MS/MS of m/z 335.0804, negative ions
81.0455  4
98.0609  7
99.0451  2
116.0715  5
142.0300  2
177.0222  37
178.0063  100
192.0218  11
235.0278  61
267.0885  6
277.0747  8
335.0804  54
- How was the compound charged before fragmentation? [M-H]-
- If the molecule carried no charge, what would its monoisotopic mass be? 336.0877
- Formulas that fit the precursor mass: C16H17ClN2O4 (0.0 ppm), C12H21ClF3O3P (+2.3 ppm), C8H15F3N4O7 (-4.8 ppm); 46 CHNOPSFCl formulas within 5 ppm
- Elemental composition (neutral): C16H17ClN2O4
- Does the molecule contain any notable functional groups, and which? carboxylic acid, amide, benzene ring, pyridine, aryl chloride
- Best-matching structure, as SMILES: O=C(O)CCCCNC(=O)COc1ccc(Cl)c2cccnc12
- Instrument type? Orbitrap ID-X
- Collision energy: NCE 20/30/60 merged
